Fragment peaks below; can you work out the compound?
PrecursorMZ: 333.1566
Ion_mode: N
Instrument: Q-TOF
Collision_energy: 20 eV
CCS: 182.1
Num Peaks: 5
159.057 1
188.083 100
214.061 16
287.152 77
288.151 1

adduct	[M+HCOO]-
neutral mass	288.1586
formula	C15H20N4O2
rdbe	8
groups	urea; benzene ring; pyrimidine
smiles	Cn1c(CNC(=O)NC(C)(C)C)nc2ccccc2c1=O
